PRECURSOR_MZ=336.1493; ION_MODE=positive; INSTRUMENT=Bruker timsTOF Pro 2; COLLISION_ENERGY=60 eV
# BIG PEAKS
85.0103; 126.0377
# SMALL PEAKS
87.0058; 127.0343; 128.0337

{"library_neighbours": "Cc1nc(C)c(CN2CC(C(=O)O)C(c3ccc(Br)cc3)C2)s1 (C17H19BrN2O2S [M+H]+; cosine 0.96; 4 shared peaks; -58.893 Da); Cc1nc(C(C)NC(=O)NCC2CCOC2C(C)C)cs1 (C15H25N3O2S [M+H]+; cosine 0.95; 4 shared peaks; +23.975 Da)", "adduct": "[M+H]+", "formula": "C15H21N5O2S", "fragments": "126.0377 C6H8NS+", "groups": "ester; methoxy; tertiary amine; piperidine; thiazole", "smiles": "COC(=O)c1cn(C2CCN(Cc3sc(C)nc3C)CC2)nn1"}
